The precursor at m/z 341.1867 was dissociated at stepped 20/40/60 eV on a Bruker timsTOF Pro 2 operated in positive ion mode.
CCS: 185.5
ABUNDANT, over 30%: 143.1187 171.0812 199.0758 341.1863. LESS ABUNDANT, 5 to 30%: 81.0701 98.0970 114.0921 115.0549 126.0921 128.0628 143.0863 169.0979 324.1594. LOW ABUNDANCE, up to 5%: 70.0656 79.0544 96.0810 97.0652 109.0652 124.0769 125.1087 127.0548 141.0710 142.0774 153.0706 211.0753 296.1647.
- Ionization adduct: [M+H]+
- Deduce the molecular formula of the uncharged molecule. C20H24N2O3
- What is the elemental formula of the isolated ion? C20H25N2O3+
- Moieties: amide, benzene ring, piperidine, furan
- Suggested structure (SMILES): CC1CCC(C(N)=O)CN1C(=O)Cc1coc2cc3c(cc12)CCC3
